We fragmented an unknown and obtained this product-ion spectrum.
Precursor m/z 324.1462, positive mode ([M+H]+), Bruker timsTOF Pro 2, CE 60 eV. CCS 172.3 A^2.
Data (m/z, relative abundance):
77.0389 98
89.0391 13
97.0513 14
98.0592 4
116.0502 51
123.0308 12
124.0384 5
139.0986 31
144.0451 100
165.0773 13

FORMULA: C17H17N5O2
SMILES: Cc1onc(-c2ccccc2)c1C(=O)Nc1nnc2n1CCCC2
NAME: 5-methyl-3-phenyl-N-{5H,6H,7H,8H-[1,2,4]triazolo[4,3-a]pyridin-3-yl}-1,2-oxazole-4-carboxamide
